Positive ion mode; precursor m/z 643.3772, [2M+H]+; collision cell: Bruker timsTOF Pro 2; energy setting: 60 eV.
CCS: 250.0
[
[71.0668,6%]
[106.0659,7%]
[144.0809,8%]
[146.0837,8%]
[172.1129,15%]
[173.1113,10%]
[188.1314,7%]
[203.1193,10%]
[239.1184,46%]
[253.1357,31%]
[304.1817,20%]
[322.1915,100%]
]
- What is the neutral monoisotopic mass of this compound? 321.1841
- Molecular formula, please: C20H23N3O
- Structure, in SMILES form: CCc1ccnc(C(=O)N2CC3CCCN3Cc3ccccc32)c1
